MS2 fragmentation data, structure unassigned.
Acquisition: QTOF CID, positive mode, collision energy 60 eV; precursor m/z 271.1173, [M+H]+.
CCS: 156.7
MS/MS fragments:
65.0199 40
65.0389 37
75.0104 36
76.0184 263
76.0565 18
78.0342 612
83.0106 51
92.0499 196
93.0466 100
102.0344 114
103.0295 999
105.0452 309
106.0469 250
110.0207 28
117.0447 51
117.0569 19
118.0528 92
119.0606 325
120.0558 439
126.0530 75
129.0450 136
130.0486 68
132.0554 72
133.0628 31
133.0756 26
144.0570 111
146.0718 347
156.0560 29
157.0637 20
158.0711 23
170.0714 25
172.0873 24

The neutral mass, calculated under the [M+H]+ assumption, is 271.1173 - 1.0073 = 270.1100 Da.
10 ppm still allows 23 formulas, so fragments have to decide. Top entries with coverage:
C12H13F3N4 +2.9 ppm, 96%
C9H15ClN8 -2.9 ppm, 86%
C10H10N10 +3.8 ppm, 89%
C14H14N4O2 -6.1 ppm, 91%
C9H14N6O4 +8.8 ppm, 84%
Anyone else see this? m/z 65.0199 fits C2H3F2+ from C12H13F3N4 but nothing from C14H14N4O2.
Record: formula C12H13F3N4; mass accuracy +2.9 ppm; RDBE 7; chosen by fragment support.
Product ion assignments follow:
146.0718 C8H8N3+, loss of C4H6F3N
120.0558 C6H6N3+, loss of C6H8F3N
119.0606 C7H7N2+, loss of C5H7F3N2
103.0295 C6H3N2+, loss of C6H11F3N2
78.0342 C5H4N+, loss of C7H10F3N3
Candidate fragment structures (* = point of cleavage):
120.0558 *N(*)c1ncccc1C#N
103.0295 *c1ncccc1C#N
78.0342 *c1cccnc1*
Structure: N#Cc1cccnc1N1CCN(CC(F)(F)F)CC1 (C12H13F3N4).
